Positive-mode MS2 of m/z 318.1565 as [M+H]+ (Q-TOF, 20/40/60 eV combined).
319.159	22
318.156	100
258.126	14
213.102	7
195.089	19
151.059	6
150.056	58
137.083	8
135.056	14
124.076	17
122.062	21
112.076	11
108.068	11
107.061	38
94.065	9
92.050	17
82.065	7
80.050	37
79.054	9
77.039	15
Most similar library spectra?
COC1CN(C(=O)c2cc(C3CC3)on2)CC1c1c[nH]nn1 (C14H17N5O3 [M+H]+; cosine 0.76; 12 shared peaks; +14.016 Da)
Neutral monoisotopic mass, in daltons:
317.1488
Candidate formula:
C15H19N5O3
Q: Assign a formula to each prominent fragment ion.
195.089 C8H11N4O2+; 150.056 C8H8NO2+; 135.056 C7H7N2O+; 124.076 C7H10NO+; 122.062 C7H8NO+; 107.061 C6H7N2+; 92.050 C6H6N+; 80.050 C5H6N+
Neutral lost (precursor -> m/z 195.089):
C7H9NO
Give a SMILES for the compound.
COC1CN(C(=O)c2noc3c2CCCC3)CC1c1c[nH]nn1
